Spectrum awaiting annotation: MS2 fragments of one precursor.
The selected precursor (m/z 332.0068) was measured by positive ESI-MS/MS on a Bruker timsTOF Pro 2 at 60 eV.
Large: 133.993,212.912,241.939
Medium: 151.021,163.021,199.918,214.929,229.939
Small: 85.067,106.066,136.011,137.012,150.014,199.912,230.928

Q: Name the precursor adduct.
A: [M+H]+
Q: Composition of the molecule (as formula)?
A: C11H14BrN3O2S
Q: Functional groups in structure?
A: alcohol, aniline nitrogen, thiophene, pyrimidine, aryl bromide
Q: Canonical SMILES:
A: CC(CO)(CO)CNc1ncc2scc(Br)c2n1
Q: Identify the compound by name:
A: 2-[({7-bromothieno[3,2-d]pyrimidin-2-yl}amino)methyl]-2-methylpropane-1,3-diol
